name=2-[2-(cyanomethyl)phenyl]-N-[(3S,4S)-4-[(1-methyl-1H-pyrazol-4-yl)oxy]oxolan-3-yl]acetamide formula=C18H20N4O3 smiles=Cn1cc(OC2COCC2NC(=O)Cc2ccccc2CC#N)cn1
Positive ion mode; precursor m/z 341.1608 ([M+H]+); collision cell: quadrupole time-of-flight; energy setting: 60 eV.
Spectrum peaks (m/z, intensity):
137.0710(4); 130.0660(55); 111.0560(10); 103.0548(100); 99.0558(9); 94.0659(2); 82.0657(2); 80.0495(2); 77.0392(10)
Ion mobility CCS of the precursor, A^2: 170.5
